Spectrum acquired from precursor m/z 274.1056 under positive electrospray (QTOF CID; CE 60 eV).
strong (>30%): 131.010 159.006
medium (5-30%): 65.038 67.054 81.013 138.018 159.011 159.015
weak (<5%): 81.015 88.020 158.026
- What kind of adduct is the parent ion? [M+H-H2O]+
- Looking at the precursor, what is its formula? C13H15F3NO2+
- List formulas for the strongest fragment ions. 159.006 C7H2F3O+; 131.010 C6H2F3+; 67.054 C5H7+; 65.038 C5H5+
- The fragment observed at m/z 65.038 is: C5H5+
- Neutral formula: C13H16F3NO3
- Putative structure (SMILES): COCC(C)(CCO)NC(=O)c1cc(F)c(F)cc1F
